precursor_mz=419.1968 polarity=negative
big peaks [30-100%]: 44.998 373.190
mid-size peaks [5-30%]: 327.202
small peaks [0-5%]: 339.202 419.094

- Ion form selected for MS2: [M+HCOO]-
- Based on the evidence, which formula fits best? C16H30N4O4S
- How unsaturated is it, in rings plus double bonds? 4
- Candidate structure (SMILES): NCCOCCOCCNC(=O)CCCCC1SCC2NC(=O)NC21
- Instrument: Orbitrap ID-X
- Energy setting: NCE 20%
